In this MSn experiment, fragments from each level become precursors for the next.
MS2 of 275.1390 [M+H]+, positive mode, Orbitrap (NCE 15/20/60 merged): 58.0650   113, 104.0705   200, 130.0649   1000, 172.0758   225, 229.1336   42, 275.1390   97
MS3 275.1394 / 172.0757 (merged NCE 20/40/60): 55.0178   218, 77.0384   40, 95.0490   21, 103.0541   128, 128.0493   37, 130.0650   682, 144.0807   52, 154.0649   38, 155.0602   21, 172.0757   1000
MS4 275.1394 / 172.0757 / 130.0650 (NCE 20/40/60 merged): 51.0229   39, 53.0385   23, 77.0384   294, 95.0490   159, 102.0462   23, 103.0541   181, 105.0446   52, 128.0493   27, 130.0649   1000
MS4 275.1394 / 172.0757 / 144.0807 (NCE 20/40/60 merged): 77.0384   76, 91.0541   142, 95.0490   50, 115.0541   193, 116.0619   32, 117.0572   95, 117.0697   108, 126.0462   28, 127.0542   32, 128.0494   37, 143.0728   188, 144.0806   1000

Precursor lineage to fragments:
C15H19N2O3+, minus C4H9NO2 gives C11H10NO+, minus C2H2O gives C9H8N+
C15H19N2O3+, minus C4H9NO2 gives C11H10NO+, minus CO gives C10H10N+
FORMULA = C15H18N2O3
CLASS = Organic acids and derivatives > Carboxylic acids and derivatives > Amino acids, peptides, and analogues
SMILES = CCC(NC(=O)CCc1c[nH]c2ccccc12)C(=O)O
